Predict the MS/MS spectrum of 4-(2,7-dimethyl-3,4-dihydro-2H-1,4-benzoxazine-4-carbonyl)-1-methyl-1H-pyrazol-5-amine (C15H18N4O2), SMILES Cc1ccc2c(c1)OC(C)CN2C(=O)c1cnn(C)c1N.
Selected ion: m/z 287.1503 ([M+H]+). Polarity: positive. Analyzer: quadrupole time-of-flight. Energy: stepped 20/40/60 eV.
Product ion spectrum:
287.1513 100 C15H19N4O2+
124.0512 69 C5H6N3O+
162.0921 16 C10H12NO+
164.1078 10 C10H14NO+
134.0608 10 C8H8NO+
97.0404 4
147.0690 4
CCS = 170.6
